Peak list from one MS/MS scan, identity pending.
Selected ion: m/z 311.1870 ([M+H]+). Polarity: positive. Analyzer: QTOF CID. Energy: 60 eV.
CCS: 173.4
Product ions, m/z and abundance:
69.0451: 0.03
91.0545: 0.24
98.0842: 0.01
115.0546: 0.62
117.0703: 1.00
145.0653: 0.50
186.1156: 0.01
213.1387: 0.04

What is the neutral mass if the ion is [M+H]+? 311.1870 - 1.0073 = 310.1797 Da.
Accurate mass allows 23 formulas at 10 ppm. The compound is C18H22N4O (+1.2 ppm, 10 rings plus double bonds).
Top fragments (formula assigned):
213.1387 C14H17N2+, loss of C4H6N2O
145.0653 C10H9O+, loss of C8H14N4
117.0703 C9H9+, loss of C9H14N4O
115.0546 C9H7+, loss of C9H16N4O
91.0545 C7H7+, loss of C11H16N4O; benzyl/tropylium
Substructures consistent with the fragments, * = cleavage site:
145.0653 *C(=O)c1cccc2c1CCC2
117.0703 *c1cccc2c1CCC2
115.0546 *c1cccc2c1CCC2
Structure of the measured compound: 4-(2,3-dihydro-1H-indene-4-carbonyl)-2-(1H-imidazol-2-yl)-1-methylpiperazine, C18H22N4O, CN1CCN(C(=O)c2cccc3c2CCC3)CC1c1ncc[nH]1.
